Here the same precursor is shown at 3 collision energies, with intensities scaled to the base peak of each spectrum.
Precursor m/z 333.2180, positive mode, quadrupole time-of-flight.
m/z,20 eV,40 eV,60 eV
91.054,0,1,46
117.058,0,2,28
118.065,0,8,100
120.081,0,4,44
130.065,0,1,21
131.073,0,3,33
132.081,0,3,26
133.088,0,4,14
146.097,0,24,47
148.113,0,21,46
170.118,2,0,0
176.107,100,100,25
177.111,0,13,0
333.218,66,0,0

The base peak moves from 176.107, C11H14NO+, at the lowest energy to 118.065, C8H8N+, at the highest.
Q: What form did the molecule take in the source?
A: [M+H]+
Q: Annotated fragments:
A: 176.107 C11H14NO+; 148.113 C10H14N+; 146.097 C10H12N+; 133.088 C9H11N+; 132.081 C9H10N+; 131.073 C9H9N+; 130.065 C9H8N+; 120.081 C8H10N+
Q: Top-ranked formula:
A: C19H28N2O3
Q: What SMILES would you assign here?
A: CC1OCCCC1C(=O)N(C)Cc1ccccc1N1CCOCC1
